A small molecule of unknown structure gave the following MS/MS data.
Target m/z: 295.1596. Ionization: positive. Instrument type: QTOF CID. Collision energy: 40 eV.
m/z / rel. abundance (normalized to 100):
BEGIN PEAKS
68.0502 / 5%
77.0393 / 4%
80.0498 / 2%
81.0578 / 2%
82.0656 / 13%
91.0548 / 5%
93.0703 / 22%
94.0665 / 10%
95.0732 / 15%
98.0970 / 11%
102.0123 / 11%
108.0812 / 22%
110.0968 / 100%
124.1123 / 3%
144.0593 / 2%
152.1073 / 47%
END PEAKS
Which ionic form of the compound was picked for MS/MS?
[M+H]+
Monoisotopic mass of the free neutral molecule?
294.1514
Which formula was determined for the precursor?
C14H23N4OS+
Identify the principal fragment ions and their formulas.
152.1073 C9H14NO+; 110.0968 C7H12N+; 108.0812 C7H10N+; 95.0732 C6H9N+; 82.0656 C5H8N+
What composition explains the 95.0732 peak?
C6H9N+
From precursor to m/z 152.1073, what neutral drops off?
C5H9N3S
Determine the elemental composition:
C14H22N4OS
What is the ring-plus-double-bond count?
6
Does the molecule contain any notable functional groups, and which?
thioether
Translate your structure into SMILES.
CC(Sc1nncn1C(C)C)c1ncc(C(C)(C)C)o1
